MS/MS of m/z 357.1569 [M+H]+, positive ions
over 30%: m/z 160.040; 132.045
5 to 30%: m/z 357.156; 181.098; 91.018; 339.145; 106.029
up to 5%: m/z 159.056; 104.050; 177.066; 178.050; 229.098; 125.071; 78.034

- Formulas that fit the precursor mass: C10H22ClFN8O3 (+2.5 ppm), C18H20N4O4 (+3.3 ppm), C14H25FO9 (+3.8 ppm), C19H21FN4S (+7.1 ppm); 70 CHNOPSFCl formulas within 10 ppm
- Formula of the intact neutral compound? C18H20N4O4
- Assign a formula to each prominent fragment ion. 339.145 C18H19N4O3+; 181.098 C9H13N2O2+; 160.040 C9H6NO2+; 132.045 C8H6NO+; 106.029 C6H4NO+
- Please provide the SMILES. c12cccc(C(=O)NC3COCC3Oc3cnn(CC)c3)c1nc(C)o2
- MS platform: Bruker timsTOF Pro 2
- CE: 20/40/60 eV combined
- Collision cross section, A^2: 178.4
